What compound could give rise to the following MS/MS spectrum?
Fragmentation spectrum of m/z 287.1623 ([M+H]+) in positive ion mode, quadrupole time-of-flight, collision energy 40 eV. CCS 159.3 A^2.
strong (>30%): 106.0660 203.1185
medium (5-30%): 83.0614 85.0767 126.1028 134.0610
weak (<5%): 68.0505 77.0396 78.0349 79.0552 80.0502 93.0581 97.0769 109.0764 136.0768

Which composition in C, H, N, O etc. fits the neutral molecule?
C14H18N6O
Structure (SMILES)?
C1(n2ccnn2)CN(C(=O)CCc2ccncc2)CC1N
